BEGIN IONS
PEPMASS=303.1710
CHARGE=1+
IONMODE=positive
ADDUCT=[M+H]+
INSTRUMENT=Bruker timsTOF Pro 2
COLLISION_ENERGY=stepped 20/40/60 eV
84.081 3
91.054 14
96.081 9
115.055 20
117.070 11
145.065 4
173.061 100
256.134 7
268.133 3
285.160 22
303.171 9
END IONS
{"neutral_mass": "302.1630", "precursor_ion": "C17H23N2O3+", "fragments": "285.160 C17H21N2O2+, 173.061 C11H9O2+, 117.070 C9H9+, 115.055 C9H7+, 96.081 C6H10N+", "neutral_losses": "H2O (water) to 285.160", "diagnostic_ions": "84.081 = tetrahydropyridinium (piperidine type)", "formula": "C17H22N2O3", "rdbe": "8", "groups": "amide; alcohol; primary amine; benzene ring; piperidine; furan", "smiles": "Cc1cc2occ(C(=O)N3CCC(O)(CN)CC3)c2cc1C"}
